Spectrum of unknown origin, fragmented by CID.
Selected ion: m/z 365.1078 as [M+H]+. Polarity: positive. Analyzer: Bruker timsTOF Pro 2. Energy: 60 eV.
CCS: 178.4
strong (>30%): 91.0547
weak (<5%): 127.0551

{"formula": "C19H16N4O2S", "smiles": "c1ccc2ccc(S(=O)(=O)Nc3nncn3Cc3ccccc3)cc2c1", "name": "N-(4-benzyl-4H-1,2,4-triazol-3-yl)naphthalene-2-sulfonamide"}
